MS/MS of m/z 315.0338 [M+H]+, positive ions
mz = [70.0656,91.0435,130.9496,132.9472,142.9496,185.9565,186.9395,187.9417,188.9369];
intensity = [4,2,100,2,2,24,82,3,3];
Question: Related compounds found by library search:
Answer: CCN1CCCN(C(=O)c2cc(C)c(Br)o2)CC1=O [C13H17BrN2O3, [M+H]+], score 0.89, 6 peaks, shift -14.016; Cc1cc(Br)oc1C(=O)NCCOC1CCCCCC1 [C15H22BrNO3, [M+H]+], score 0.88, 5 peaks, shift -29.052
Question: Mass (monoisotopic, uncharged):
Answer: 314.0266
Question: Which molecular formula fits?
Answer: C12H15BrN2O3
Question: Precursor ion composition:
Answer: C12H16BrN2O3+
Question: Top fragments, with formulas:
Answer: 186.9395 C6H4BrO2+; 185.9565 C6H5BrNO+; 130.9496 C4H4Br+; 70.0656 C4H8N+
Question: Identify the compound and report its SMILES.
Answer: CC(=O)N1CC(C)(NC(=O)c2cc(C)c(Br)o2)C1
Question: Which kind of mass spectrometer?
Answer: Bruker timsTOF Pro 2
Question: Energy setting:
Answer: 60 eV
Question: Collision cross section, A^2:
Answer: 161.6
